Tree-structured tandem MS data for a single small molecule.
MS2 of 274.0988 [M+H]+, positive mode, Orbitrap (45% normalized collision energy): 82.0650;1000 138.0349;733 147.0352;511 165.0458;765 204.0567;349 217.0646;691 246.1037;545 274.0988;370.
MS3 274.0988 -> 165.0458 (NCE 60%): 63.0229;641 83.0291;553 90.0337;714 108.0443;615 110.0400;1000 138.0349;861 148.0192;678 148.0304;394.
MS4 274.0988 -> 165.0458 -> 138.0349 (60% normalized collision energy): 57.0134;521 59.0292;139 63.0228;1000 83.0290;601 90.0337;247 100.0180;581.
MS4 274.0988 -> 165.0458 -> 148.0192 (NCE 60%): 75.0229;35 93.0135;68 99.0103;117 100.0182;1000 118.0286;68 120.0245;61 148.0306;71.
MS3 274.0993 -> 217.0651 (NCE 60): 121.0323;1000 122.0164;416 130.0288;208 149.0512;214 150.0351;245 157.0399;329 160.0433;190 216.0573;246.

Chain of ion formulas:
C14H13FN3O2+ -(C6H7NO)-> C8H6FN2O+ -(CHN)-> C7H5FNO+
C14H13FN3O2+ -(C6H7NO)-> C8H6FN2O+ -(H3N)-> C8H3FNO+
Formula	C14H12FN3O2
Smiles	c1oc(CCC)nc1-c1nc2cccc(F)c2c(=O)[nH]1
